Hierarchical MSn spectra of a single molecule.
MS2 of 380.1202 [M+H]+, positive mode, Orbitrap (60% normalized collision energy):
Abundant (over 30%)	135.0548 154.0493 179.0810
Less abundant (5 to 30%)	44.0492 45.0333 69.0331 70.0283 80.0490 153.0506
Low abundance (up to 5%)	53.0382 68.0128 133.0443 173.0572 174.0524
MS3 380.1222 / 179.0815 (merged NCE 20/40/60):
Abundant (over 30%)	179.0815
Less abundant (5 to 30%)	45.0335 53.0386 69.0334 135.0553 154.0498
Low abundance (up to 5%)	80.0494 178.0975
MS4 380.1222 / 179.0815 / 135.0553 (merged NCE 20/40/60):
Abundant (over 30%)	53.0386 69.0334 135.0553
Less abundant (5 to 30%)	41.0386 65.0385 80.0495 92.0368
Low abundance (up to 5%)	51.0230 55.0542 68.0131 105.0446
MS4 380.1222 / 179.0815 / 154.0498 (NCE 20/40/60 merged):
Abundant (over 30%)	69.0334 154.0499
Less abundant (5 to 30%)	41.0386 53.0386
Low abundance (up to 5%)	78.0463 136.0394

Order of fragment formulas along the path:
C18H17F3N3O3+, minus C9H6F3NO gives C9H11N2O2+, minus C2H4O gives C7H7N2O+
FORMULA: C18H16F3N3O3
SMILES: c1cc(C(F)(F)F)ccc1C1C(=O)NCCN1C(=O)c1cc(C2CC2)on1
